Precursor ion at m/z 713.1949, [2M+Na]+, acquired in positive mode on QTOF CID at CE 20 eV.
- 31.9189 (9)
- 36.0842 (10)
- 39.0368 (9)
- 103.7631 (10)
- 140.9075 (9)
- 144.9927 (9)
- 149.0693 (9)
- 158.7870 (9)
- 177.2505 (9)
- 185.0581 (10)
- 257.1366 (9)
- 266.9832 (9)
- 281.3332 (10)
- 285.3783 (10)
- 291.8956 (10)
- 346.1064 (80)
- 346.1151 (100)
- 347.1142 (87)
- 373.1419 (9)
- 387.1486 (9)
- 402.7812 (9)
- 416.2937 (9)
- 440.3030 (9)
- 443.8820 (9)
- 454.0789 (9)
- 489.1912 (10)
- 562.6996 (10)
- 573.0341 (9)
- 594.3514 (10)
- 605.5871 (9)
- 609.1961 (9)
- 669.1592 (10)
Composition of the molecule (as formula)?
C18H19NO4S
Q: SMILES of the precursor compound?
COc1cccc(OC)c1S(=O)(=O)N1CC2(CC2)c2ccccc21
